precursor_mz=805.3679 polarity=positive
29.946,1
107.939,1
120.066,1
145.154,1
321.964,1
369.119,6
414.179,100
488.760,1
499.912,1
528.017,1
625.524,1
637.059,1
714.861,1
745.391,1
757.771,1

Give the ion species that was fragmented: [2M+Na]+. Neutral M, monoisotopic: 391.1896. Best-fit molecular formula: C23H25N3O3. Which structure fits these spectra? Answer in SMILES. Cc1ccc(C(=O)NCC(c2ccccc2)N(C)C)cc1NC(=O)c1ccco1. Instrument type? Bruker timsTOF Pro 2. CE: stepped 20/40/60 eV. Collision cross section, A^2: 286.9.
